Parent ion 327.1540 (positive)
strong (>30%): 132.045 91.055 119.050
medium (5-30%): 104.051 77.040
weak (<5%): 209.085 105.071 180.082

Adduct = [M+NH4]+
Candidate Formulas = C15H19NO6 (-3.4 ppm), C11H23N3O3S2 (+6.8 ppm), C8H19ClF3N5O2 (+7.2 ppm), C13H22Cl2FN3 (+8.7 ppm); 33 CHNOPSFCl formulas within 10 ppm
Formula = C15H19NO6
Precursor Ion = C15H23N2O6+
Fragments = 132.045 C8H6NO+, 119.050 C8H7O+, 105.071 C8H9+, 91.055 C7H7+, 77.040 C6H5+
Diagnostic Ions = 91.055 = benzyl/tropylium, 77.040 = phenyl
Groups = carboxylic acid, amide, methoxy, benzene ring, morpholine
Smiles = COc1cccc(OC)c1CC(=O)N1CCOC(C(=O)O)C1
Name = 4-[2-(2,6-dimethoxyphenyl)acetyl]morpholine-2-carboxylic acid
Instrument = Bruker timsTOF Pro 2
Collision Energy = 60 eV
